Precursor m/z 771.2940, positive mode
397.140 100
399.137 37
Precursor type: [2M+Na]+. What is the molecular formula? C19H23ClN4O2. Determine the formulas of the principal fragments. 397.140 C19H23ClN4NaO2+. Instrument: Bruker timsTOF Pro 2. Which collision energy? stepped 20/40/60 eV. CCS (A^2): 266.0.
